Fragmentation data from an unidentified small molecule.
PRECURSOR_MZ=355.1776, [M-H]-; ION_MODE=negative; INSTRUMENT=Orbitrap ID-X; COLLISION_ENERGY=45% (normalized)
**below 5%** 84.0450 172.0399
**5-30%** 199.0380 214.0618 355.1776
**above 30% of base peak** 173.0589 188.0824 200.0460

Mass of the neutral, [M-H]- basis: 355.1776 + 1.0073 = 356.1849 Da
Candidate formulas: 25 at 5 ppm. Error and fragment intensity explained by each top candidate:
C19H24N4O3 +0.1 ppm, 100%
C12H24N10OS -1.8 ppm, 100%
C14H25ClN8O +2.5 ppm, 100%
Parsimony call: C19H24N4O3 (+0.1 ppm, RDBE 10) beats C12H24N10OS, which covers the fragments equally but needs more heteroatom kinds.
Assign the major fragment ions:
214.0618 C11H8N3O2-, loss of C8H15NO
200.0460 C10H6N3O2-, loss of C9H17NO
199.0380 C10H5N3O2-, loss of C9H18NO
188.0824 C10H10N3O-, loss of C9H13NO2
173.0589 C9H7N3O-, loss of C10H16NO2
84.0450 C4H6NO-, loss of C15H17N3O2
Which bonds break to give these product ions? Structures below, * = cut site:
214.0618 *C(=O)Nc1cc(-c2ccccc2OC)[nH]n1
200.0460 *Oc1ccccc1-c1cc(NC(*)=O)n[nH]1
199.0380 *Oc1ccccc1-c1cc(NC(*)=O)n[nH]1
188.0824 *Nc1cc(-c2ccccc2OC)[nH]n1
Output: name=N-[3-(2-methoxyphenyl)-1H-pyrazol-5-yl]-3-methyl-2-(2-oxopyrrolidin-1-yl)butanamide; formula=C19H24N4O3; smiles=COc1ccccc1-c1cc(NC(=O)C(C(C)C)N2CCCC2=O)n[nH]1
